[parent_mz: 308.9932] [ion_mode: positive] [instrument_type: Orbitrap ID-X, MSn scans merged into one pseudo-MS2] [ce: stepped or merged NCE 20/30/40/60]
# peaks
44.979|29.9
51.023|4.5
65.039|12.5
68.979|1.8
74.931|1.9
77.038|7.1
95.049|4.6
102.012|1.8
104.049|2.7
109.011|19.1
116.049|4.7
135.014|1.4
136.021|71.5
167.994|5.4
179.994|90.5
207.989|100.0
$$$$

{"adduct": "[M+H]+", "formula": "C11H8N4OS3", "diagnostic_ions": "77.038 = phenyl", "rdbe": "10", "smiles": "c12ccccc1sc(SCC(=O)Nc1nncs1)n2"}
